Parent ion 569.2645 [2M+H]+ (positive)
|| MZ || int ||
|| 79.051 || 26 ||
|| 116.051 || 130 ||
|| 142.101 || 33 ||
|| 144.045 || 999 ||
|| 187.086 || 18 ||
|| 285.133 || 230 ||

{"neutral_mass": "284.1273", "formula": "C15H16N4O2", "fragments": "285.133 C15H17N4O2+, 144.045 C9H6NO+, 116.051 C8H6N+", "name": "2-(2-{3-oxo-octahydroimidazo[1,5-a]pyrazine-7-carbonyl}phenyl)acetonitrile", "smiles": "N#CCc1ccccc1C(=O)N1CCN2C(=O)NCC2C1", "instrument": "Bruker timsTOF Pro 2", "collision_energy": "60 eV", "ccs": "239.4"}
